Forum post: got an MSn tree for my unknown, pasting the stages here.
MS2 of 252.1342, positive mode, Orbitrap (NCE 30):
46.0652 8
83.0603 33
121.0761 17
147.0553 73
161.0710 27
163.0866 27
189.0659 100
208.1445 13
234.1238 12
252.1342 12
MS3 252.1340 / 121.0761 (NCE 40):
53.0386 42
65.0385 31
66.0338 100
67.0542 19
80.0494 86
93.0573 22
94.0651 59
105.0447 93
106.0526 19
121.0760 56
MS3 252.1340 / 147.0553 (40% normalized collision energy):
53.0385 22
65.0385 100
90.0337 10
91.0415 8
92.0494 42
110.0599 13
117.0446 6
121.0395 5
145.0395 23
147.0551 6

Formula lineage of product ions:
C12H18N3O3+, minus C5H9NO3 gives C7H9N2+
C12H18N3O3+, minus C4H11NO2 gives C8H7N2O+
Q: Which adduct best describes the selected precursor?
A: [M+H]+
Q: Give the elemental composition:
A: C12H17N3O3
Q: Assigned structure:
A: CCN1C(=O)CCC(C(=O)O)C1c1ccnn1C
